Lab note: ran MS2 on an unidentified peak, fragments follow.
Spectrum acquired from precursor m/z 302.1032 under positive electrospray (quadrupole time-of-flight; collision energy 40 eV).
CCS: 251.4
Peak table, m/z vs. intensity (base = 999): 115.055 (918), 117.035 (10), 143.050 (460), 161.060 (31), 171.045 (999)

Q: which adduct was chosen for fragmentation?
[M+H]+
Determine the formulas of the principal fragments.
171.045 C11H7O2+; 161.060 C10H9O2+; 143.050 C10H7O+; 115.055 C9H7+
Fragment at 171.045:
C11H7O2+
What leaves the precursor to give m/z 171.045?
C5H9NO3
Which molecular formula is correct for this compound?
C16H15NO5
Annotated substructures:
carboxylic acid; amide; benzene ring; morpholine; furan
Annotation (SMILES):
O=C(O)C1COCCN1C(=O)c1cccc(-c2ccoc2)c1
